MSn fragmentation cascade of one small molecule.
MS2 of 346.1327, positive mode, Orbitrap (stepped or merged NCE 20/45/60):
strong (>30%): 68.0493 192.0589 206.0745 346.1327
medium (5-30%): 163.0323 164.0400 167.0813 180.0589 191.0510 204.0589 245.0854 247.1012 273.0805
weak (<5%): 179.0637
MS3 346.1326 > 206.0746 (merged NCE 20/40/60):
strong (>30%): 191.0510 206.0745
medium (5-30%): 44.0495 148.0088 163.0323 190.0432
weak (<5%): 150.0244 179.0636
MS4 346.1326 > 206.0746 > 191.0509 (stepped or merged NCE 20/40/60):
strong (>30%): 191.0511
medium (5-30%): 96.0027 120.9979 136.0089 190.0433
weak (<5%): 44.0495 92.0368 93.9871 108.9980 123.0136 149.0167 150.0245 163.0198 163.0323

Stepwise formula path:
C16H20N5O2S+ -(C6H8N2O2)-> C10H12N3S+ -(CH3)-> C9H9N3S+
Adduct: [M+H]+
Formula: C16H19N5O2S
Tentative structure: C1(=O)C2CN(c3ncnc4sc(CC)cc34)CCN2C(=O)N1CC
